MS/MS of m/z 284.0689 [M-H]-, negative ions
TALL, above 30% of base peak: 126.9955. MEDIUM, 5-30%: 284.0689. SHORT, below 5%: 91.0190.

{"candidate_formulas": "C10H18F2NO2PS (-0.8 ppm), C13H16ClNO4 (-2.1 ppm), C14H17ClFNS (+2.6 ppm), C12H16FN3S2 (-2.8 ppm); 16 CHNOPSFCl formulas within 5 ppm", "formula": "C13H16ClNO4", "fragments": "126.9955 C6H4ClO-", "smiles": "O=C(O)c1ccc(OCCN2CCOCC2)c(Cl)c1", "instrument": "Orbitrap ID-X, MSn scans merged into one pseudo-MS2", "collision_energy": "NCE 20/30/40/60 merged"}
